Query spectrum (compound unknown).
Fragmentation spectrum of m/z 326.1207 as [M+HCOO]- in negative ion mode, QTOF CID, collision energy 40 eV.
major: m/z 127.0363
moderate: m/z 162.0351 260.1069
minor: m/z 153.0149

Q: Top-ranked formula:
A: C15H17F2NO2
Q: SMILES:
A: O=C(Cc1cccc(F)c1F)NC1CC12CCOCC2
